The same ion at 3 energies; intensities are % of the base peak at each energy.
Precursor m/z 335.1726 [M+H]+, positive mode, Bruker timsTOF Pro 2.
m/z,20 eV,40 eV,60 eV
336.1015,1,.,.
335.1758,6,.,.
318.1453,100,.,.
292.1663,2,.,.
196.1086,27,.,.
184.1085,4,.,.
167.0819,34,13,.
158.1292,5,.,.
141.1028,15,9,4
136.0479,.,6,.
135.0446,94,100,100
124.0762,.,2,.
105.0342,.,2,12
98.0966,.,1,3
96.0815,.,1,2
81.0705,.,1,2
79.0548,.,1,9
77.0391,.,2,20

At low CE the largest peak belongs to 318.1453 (C16H20N3O4+); by high CE, 135.0446 (C8H7O2+) is largest.
Q: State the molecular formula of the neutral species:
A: C16H22N4O4
Q: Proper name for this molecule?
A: N-[(1,3-dioxaindan-5-yl)methyl]-3-[(carbamoylamino)methyl]piperidine-1-carboxamide
Q: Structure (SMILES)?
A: NC(=O)NCC1CCCN(C(=O)NCc2ccc3c(c2)OCO3)C1
